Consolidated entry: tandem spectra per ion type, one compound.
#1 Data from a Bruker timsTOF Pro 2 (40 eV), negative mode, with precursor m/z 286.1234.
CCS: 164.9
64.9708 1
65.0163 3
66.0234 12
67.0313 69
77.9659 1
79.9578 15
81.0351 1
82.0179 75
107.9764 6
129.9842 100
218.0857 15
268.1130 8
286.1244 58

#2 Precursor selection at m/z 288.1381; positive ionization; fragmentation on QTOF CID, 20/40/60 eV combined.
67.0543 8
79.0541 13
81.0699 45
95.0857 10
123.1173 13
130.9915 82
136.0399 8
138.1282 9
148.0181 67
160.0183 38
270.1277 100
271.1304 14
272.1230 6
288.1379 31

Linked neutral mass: 287.1307 from 286.1234 as [M-H]-; 287.1308 from 288.1381 as [M+H]+
Question: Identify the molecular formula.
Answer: C12H21N3O3S
Question: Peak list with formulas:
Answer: from the [M+H]+ precursor, 270.1277 C12H20N3O2S+, 130.9915 C3H3N2O2S+, 123.1173 C9H15+, 81.0699 C6H9+, 79.0541 C6H7+
Question: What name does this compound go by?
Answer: N-{[1-(2-hydroxyethyl)cyclohexyl]methyl}-1H-imidazole-4-sulfonamide
Question: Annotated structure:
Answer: O=S(=O)(NCC1(CCO)CCCCC1)c1c[nH]cn1
